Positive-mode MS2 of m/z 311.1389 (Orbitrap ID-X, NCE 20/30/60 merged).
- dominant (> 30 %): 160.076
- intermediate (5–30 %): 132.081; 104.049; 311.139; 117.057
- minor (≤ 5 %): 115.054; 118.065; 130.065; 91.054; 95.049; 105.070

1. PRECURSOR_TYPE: [M+H]+
2. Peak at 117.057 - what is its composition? C8H7N+
3. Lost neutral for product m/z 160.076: C8H9NO2
4. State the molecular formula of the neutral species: C18H18N2O3
5. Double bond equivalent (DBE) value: 11
6. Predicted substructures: amide; lactam; benzene ring
7. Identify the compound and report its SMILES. O=C(COc1ccccc1)NC1CC(=O)N(c2ccccc2)C1
